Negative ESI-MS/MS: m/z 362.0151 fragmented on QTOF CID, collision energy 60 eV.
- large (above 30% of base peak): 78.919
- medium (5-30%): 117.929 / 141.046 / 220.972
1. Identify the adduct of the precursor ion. [M-H]-
2. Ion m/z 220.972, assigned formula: C9H6BrN2-
3. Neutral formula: C15H14BrN3O3
4. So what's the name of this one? 1-(4-bromo-3-phenyl-1H-pyrazole-5-carbonyl)pyrrolidine-3-carboxylic acid
5. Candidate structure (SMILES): O=C(O)C1CCN(C(=O)c2[nH]nc(-c3ccccc3)c2Br)C1
